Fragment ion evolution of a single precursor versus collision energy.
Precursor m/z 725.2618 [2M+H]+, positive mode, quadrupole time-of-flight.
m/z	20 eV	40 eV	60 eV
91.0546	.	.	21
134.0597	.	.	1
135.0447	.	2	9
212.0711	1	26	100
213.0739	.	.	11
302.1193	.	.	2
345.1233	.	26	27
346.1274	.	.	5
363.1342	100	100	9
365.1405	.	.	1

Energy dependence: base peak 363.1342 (C21H19N2O4+) at low CE -> 212.0711 (C13H10NO2+) at high CE.
Question: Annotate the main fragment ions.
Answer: 363.1342 C21H19N2O4+; 345.1233 C21H17N2O3+; 212.0711 C13H10NO2+; 91.0546 C7H7+
Question: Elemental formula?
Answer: C21H18N2O4
Question: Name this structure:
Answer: 3-{[(1-benzyl-2-oxo-1,2-dihydropyridin-3-yl)formamido]methyl}benzoic acid
Question: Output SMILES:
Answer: c1(Cn2cccc(C(=O)NCc3cccc(C(=O)O)c3)c2=O)ccccc1
